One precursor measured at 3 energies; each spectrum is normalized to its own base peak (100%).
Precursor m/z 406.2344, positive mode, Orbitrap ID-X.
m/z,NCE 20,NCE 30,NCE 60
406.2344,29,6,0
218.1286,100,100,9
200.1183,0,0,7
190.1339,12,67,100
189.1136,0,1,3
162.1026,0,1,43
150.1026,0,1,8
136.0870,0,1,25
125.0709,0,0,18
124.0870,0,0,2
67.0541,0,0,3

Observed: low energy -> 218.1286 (C12H16N3O+) base peak; high energy -> 190.1339 (C11H16N3+) base peak.
ADDUCT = [M+H]+
FRAGMENTS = 218.1286 C12H16N3O+; 190.1339 C11H16N3+; 162.1026 C9H12N3+; 136.0870 C7H10N3+; 125.0709 C6H9N2O+
FORMULA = C22H27N7O
SMILES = Cc1cc(C)nc(N2CCCC(C(=O)Nc3n[nH]c(CCc4ccccc4)n3)C2)n1
